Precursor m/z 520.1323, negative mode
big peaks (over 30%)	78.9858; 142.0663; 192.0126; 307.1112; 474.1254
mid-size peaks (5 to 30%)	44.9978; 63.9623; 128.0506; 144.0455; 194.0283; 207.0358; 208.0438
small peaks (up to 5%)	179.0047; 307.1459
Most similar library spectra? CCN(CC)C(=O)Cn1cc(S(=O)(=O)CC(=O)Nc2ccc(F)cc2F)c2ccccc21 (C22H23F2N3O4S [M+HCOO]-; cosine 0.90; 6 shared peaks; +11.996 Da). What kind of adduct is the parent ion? [M+HCOO]-. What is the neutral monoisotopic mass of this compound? 475.1333. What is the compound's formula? C23H26ClN3O4S. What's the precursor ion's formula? C24H27ClN3O6S-. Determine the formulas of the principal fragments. 474.1254 C23H25ClN3O4S-; 192.0126 C9H6NO2S-; 142.0663 C10H8N-; 128.0506 C9H6N-; 78.9858 CH3O2S-. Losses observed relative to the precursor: CH2O2 (formic acid from the adduct) to 474.1254. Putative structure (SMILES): C(NC(=O)CS(=O)(=O)c1cn(CC(=O)N(CC)CC)c2ccccc12)c1ccccc1Cl. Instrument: Orbitrap ID-X, MSn scans merged into one pseudo-MS2. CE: stepped or merged NCE 15/20/40/60.
